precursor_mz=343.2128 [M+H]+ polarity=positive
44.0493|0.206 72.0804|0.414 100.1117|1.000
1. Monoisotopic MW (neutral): 342.2056
2. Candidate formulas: C19H26N4O2 (-0.2 ppm), C16H30ClF3N2 (+1.6 ppm), C12H23FN10O (+4.4 ppm); 18 CHNOPSFCl formulas within 5 ppm
3. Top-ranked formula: C19H26N4O2
4. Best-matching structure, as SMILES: CCOC(=O)c1c(C)nc2n(CCN(CC)CC)c3ccccc3n12
5. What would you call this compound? ethyl 9-[2-(diethylamino)ethyl]-2-methyl-9H-imidazo[1,2-a]benzimidazole-3-carboxylate
6. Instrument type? Orbitrap ID-X
7. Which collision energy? NCE 60%
